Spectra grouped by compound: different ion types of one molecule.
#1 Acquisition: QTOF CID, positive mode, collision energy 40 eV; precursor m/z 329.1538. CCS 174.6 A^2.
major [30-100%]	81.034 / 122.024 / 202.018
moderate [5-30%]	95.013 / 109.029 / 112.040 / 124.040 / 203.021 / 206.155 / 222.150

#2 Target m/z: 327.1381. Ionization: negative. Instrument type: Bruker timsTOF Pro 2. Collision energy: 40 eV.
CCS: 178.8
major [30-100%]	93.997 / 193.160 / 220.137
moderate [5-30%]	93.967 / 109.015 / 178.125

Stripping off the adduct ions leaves 328.1465 from 329.1538 as [M+H]+, 328.1454 from 327.1381 as [M-H]-.
- From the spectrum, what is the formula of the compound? C15H24N2O4S
- What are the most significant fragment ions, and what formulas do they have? from the [M+H]+ precursor, 222.150 C13H20NO2+; 202.018 C7H8NO4S+; 122.024 C6H4NO2+; 95.013 C5H3O2+; 81.034 C5H5O+
- Compound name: N-{[5-(2,6-dimethylazepane-1-carbonyl)furan-2-yl]methyl}methanesulfonamide
- Structural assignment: CC1CCCC(C)N(C(=O)c2ccc(CNS(C)(=O)=O)o2)C1
